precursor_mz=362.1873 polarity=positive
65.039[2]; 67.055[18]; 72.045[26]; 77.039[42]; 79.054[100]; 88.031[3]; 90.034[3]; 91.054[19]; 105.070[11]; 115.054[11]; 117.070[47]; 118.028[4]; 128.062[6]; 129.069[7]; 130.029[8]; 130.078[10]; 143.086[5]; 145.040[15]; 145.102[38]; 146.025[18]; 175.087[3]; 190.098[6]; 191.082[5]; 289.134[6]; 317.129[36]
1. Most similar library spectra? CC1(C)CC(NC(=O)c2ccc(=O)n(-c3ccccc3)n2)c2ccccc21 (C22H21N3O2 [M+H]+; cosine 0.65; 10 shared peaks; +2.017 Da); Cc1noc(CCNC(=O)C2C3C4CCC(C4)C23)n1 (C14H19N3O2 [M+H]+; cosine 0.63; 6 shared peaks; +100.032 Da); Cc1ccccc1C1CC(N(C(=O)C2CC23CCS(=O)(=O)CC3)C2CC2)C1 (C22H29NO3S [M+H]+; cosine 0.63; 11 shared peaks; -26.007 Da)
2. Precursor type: [M+H]+
3. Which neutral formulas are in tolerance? C20H28NO3P (-1.8 ppm), C22H23N3O2 (+2.8 ppm), C12H21F2N9O2 (+3.9 ppm), C20H22F3N3 (+9.5 ppm), C16H28FN3O3S (-9.7 ppm); 57 CHNOPSFCl formulas within 10 ppm
4. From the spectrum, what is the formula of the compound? C22H23N3O2
5. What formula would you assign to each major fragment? 317.129 C20H17N2O2+, 145.102 C11H13+, 145.040 C8H5N2O+, 117.070 C9H9+, 115.054 C9H7+, 79.054 C6H7+, 77.039 C6H5+, 72.045 C3H6NO+
6. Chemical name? N,N-dimethyl-3-(5-{pentacyclo[5.4.0.0^{2,6}.0^{3,10}.0^{5,9}]undecan-8-yl}-1,2,4-oxadiazol-3-yl)benzamide
7. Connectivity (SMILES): C(=O)(c1cccc(-c2noc(C3C4C5CC6C7C5CC4C7C63)n2)c1)N(C)C
8. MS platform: Bruker timsTOF Pro 2
9. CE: 60 eV
10. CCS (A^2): 198.7
